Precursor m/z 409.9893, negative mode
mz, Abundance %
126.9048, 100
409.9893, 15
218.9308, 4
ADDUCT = [M-H]-
FORMULA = C16H14INO4
FRAGMENTS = 218.9308 C6H4IO-; 126.9048 I-
DIAGNOSTIC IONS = 126.9048 = iodide
SMILES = O=C(COc1ccc(I)cc1)NCc1ccc(C(=O)O)cc1
NAME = 4-({[(4-iodophenoxy)acetyl]amino}methyl)benzoic acid
INSTRUMENT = Orbitrap ID-X, MSn scans merged into one pseudo-MS2
COLLISION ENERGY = stepped or merged NCE 20/30/40/60
